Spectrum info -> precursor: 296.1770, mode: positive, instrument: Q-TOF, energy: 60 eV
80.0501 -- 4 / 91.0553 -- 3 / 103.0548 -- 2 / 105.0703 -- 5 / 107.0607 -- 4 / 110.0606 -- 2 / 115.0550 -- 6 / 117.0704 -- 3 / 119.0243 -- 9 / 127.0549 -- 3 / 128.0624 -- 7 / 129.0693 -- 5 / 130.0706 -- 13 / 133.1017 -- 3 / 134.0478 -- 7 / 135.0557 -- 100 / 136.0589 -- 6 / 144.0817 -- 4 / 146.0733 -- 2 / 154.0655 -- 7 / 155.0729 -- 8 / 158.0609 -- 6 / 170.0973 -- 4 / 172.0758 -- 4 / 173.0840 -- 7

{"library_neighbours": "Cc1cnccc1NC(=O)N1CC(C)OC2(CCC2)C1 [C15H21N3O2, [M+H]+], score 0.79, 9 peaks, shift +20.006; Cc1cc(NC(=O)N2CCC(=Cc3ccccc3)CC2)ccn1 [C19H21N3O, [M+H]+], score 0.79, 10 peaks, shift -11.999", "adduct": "[M+H]+", "neutral_mass": "295.1685", "formula": "C18H21N3O", "fragments": "173.0840 C11H11NO+, 155.0729 C11H9N+, 154.0655 C11H8N+, 135.0557 C7H7N2O+, 134.0478 C7H6N2O+, 128.0624 C10H8+, 119.0243 C6H3N2O+, 115.0550 C9H7+", "name": "6,8-dimethyl-N-(2-methylpyridin-4-yl)-1,2,3,4-tetrahydroisoquinoline-2-carboxamide", "smiles": "Cc1cc(C)c2c(c1)CCN(C(=O)Nc1ccnc(C)c1)C2"}
